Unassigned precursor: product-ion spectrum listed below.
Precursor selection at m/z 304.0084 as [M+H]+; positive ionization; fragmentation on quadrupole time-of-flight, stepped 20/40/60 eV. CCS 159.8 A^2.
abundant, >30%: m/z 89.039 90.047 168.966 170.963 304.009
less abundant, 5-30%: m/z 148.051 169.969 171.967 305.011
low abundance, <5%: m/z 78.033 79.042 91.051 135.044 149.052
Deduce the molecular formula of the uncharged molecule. C13H10BrN3O
Structure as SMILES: C(Oc1nnc2ccccn12)c1cccc(Br)c1
